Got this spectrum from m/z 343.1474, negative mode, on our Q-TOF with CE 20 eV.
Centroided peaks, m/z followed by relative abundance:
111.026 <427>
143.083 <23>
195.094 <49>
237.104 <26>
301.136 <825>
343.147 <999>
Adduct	[M-H]-
Neutral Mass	344.1536
Candidate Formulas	C16H22F2N2O4 (-0.3 ppm), C20H25O3P (+1.6 ppm), C19H21FN2O3 (+3.1 ppm); 62 CHNOPSFCl formulas within 10 ppm
Formula	C19H21FN2O3
Fragments	301.136 C17H18FN2O2-, 111.026 C6H4FO-
Smiles	C(NC(=O)C(C)(C)NC(C)=O)c1ccccc1Oc1ccccc1F
